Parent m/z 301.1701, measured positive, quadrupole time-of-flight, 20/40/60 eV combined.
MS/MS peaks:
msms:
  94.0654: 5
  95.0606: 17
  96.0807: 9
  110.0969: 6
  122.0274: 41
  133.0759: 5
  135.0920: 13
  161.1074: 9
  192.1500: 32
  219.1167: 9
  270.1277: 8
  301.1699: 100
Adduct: [M+H]+
Formula: C13H24N4O2S
Smiles: CN1CCCC(CN(C)S(C)(=O)=O)C1c1ccnn1C
